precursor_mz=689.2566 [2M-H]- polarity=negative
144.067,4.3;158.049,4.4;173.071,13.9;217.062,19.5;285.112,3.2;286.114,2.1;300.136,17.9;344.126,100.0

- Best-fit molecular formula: C17H19N3O5
- Which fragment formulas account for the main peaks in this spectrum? 344.126 C17H18N3O5-; 300.136 C16H18N3O3-; 173.071 C10H9N2O-; 144.067 C6H10NO3-
- Putative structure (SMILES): O=C(O)CC1CN(C(=O)c2c[nH]nc2-c2ccc(OC)cc2)CCO1
- Which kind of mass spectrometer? Bruker timsTOF Pro 2
- Energy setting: 20/40/60 eV combined
- CCS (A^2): 258.3
